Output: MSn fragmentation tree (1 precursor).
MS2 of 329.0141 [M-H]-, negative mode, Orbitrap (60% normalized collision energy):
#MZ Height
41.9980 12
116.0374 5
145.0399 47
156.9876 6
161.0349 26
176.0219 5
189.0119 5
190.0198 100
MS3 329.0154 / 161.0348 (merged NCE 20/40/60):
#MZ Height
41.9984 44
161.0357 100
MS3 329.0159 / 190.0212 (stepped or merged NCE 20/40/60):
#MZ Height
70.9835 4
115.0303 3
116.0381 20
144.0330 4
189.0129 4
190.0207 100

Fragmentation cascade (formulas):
C16H10ClN2O2S-, minus C7H4ClO gives C9H6N2OS-
Based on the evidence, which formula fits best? C16H11ClN2O2S
SMILES: O=C(CSc1nc(=O)c2ccccc2[nH]1)c1ccc(Cl)cc1
